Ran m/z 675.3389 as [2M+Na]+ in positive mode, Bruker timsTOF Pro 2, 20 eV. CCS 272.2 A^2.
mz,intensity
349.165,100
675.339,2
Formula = C18H22N4O2
